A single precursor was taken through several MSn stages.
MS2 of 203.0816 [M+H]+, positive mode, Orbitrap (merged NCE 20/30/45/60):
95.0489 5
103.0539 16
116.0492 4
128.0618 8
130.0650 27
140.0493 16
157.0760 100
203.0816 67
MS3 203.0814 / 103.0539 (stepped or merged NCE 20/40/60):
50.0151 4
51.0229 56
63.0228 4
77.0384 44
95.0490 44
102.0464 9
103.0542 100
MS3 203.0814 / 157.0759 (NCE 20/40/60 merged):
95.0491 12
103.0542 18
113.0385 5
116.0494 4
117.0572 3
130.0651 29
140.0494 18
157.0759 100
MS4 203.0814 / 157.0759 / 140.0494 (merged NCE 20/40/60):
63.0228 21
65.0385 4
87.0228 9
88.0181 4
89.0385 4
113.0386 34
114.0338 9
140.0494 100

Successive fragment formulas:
C11H11N2O2+, minus CH2O2 gives C10H9N2+, minus H3N gives C10H6N+
Anyone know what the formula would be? C11H10N2O2
Identify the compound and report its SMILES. O=C(O)Cc1cn[nH]c1-c1ccccc1
Name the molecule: 3-(Phenyl)-1H-pyrazole-4-acetic acid
